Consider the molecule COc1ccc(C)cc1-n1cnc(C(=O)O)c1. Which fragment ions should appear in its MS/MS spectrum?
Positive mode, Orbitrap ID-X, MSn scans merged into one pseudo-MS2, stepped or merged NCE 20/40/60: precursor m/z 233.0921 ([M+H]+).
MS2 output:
strong (>30%): 63.0228 89.0385 [C7H5+] 116.0494 117.0572 143.0602 [C9H7N2+] 172.0631 [C10H8N2O+] 218.0685 [C11H10N2O3+] 233.0919 [C12H13N2O3+]
medium (5-30%): 62.0150 77.0385 [C6H5+] 78.0463 [C6H6+] 90.0463 [C7H6+] 115.0416 129.0446 134.0599 142.0525 [C9H6N2+] 144.0681 [C9H8N2+] 171.0553 [C10H7N2O+]
weak (<5%): 90.0337 95.0491
